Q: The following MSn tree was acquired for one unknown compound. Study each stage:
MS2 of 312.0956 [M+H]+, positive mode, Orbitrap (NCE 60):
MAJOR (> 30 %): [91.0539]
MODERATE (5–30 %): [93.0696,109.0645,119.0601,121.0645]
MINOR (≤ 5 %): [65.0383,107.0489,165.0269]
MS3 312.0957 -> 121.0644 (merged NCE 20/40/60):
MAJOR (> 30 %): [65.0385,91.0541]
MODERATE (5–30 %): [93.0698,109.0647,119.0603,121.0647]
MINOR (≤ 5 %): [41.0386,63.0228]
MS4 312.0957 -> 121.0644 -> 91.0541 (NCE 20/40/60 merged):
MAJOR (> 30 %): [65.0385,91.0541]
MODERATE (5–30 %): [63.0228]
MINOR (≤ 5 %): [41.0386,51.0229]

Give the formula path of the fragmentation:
C14H13F3N3O2+ -(C6H4F3N3O)-> C8H9O+ -(CH2O)-> C7H7+
{"formula": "C14H12F3N3O2", "smiles": "COc1ccccc1CNC(=O)c1nccc(C(F)(F)F)n1"}
